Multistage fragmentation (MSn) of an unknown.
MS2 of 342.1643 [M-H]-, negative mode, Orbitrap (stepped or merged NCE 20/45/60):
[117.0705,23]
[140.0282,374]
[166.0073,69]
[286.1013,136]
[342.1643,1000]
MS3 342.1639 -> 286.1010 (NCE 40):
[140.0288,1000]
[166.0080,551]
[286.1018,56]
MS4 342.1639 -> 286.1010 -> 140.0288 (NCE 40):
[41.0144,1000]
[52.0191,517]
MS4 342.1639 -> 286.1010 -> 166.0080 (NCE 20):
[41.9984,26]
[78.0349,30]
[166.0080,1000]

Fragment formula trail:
C19H24N3OS- -(C4H8)-> C15H16N3OS- -(C10H10O)-> C5H6N3S-
C19H24N3OS- -(C4H8)-> C15H16N3OS- -(C9H12)-> C6H4N3OS-
FORMULA: C19H25N3OS
SMILES: CCC(C(=O)Nc1c2c(nn1C(C)(C)C)CSC2)c1ccccc1
